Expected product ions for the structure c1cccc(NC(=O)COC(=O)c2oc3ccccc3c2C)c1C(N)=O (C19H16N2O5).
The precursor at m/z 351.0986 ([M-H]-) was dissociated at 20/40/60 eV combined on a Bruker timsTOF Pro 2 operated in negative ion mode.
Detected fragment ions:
weak (<5%)	189.056 / 145.040
medium (5-30%)	103.056 / 351.099
strong (>30%)	131.050 / 175.042
